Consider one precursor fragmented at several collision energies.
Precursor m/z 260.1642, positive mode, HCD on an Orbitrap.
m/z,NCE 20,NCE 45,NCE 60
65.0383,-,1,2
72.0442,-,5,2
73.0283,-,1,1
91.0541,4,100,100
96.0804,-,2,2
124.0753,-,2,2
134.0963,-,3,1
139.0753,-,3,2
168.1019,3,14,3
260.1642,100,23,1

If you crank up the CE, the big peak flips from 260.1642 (C16H22NO2+) to 91.0541 (C7H7+).
ADDUCT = [M+H]+
FRAGMENTS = 168.1019 C9H14NO2+; 91.0541 C7H7+
FORMULA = C16H21NO2
SMILES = c1ccc(CN2CC3CCC(C2)C32OCCO2)cc1
